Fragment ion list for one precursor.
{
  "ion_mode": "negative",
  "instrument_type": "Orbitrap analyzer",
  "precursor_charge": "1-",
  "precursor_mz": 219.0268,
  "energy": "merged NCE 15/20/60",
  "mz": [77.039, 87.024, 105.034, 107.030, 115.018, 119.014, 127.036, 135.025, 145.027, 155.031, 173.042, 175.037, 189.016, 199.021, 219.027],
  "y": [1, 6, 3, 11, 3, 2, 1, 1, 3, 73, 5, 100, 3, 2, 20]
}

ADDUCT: [M-H]-
NEUTRAL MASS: 220.0347
NEUTRAL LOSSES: CO2 (carbon dioxide) to 175.037
FORMULA: C9H7F3O3
RDBE: 5
SMILES: O=C(O)C(O)c1cccc(C(F)(F)F)c1
NAME: 3-(Trifluoromethyl)mandelic acid
